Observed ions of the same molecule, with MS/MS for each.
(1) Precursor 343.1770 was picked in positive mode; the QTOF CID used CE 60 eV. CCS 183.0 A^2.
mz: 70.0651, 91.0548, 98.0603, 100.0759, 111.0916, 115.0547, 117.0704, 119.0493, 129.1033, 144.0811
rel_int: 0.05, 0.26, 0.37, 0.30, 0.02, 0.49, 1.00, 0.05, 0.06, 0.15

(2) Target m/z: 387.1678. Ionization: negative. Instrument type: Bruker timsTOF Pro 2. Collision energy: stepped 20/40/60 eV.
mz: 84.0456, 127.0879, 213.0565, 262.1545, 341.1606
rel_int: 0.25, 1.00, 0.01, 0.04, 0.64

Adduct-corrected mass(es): 342.1697 from 343.1770 as [M+H]+; 342.1696 from 387.1678 as [M+HCOO]-.
formula: C18H22N4O3
fragments: from the [M+H]+ precursor, 144.0811 C10H10N+; 129.1033 C6H13N2O+; 100.0759 C5H10NO+; 98.0603 C5H8NO+; 91.0548 C7H7+
smiles: CNC(=O)C1CCN(C(=O)NCc2coc(-c3ccc(C)cc3)n2)C1
